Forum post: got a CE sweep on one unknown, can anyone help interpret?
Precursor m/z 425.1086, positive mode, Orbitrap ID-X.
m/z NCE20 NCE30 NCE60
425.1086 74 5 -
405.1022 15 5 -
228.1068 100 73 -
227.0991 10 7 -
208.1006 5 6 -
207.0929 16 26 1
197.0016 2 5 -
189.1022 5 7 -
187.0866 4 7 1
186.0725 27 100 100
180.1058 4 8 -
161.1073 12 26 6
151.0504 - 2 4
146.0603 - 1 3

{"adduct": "[M+H]+", "formula": "C18H18F2N4O4S", "smiles": "O=c1[nH]c2ccc(S(=O)(=O)N3CCN(c4ccccc4OC(F)F)CC3)cc2[nH]1"}
